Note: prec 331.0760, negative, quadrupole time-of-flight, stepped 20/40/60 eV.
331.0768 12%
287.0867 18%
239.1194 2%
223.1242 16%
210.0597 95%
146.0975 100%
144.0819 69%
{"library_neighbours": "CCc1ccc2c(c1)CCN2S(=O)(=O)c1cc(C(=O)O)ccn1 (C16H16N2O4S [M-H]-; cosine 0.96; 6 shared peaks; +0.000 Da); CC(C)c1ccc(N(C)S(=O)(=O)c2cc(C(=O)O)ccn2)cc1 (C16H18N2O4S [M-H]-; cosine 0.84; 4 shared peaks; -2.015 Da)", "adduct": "[M-H]-", "candidate_formulas": "C14H10F2N6O2 (-0.2 ppm), C16H16N2O4S (+0.6 ppm), C13H20ClF3O2S (+2.4 ppm); 87 CHNOPSFCl formulas within 10 ppm", "formula": "C16H16N2O4S", "precursor_ion": "C16H15N2O4S-", "fragments": "210.0597 C10H12NO2S-; 146.0975 C10H12N-; 144.0819 C10H10N-", "smiles": "Cc1cc2c(cc1C)N(S(=O)(=O)c1cc(C(=O)O)ccn1)CC2"}
